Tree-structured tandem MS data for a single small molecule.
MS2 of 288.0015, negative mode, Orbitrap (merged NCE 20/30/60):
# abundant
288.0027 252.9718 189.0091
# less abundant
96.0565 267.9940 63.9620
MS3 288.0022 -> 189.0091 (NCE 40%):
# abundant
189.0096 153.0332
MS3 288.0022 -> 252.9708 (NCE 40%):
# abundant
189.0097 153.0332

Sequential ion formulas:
C10H8ClFN3O2S- -(CH4F)-> C9H4ClN3O2S-
1. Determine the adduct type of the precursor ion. [M-H]-
2. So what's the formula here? C10H9ClFN3O2S
3. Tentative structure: Cn1ccc(NS(=O)(=O)c2cccc(Cl)c2F)n1
4. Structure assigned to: 3-chloro-2-fluoro-N-(1-methyl-1H-pyrazol-3-yl)benzene-1-sulfonamide
